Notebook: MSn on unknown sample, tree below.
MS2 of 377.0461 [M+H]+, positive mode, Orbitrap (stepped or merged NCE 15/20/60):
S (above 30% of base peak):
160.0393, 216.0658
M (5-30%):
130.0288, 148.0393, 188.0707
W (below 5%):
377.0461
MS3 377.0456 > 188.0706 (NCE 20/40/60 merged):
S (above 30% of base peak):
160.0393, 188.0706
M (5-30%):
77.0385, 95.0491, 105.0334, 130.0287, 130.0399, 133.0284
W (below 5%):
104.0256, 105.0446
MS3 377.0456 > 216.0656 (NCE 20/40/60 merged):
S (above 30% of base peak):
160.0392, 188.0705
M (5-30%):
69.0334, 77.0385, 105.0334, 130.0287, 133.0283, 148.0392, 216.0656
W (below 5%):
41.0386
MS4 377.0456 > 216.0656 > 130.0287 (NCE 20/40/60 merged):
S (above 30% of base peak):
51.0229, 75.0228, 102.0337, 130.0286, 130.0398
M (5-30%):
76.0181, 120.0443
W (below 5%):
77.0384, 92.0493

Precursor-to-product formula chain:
C18H15Cl2N2O3+ -(C7H5Cl2NO)-> C11H10NO2+
C18H15Cl2N2O3+ -(C6H5Cl2N)-> C12H10NO3+ -(C4H6O2)-> C8H4NO+
{"formula": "C18H14Cl2N2O3", "smiles": "O=C(CCCN1C(=O)c2ccccc2C1=O)Nc1cccc(Cl)c1Cl", "name": "N-(2,3-dichlorophenyl)-4-(1,3-dioxo-1,3-dihydro-2H-isoindol-2-yl)butanamide"}
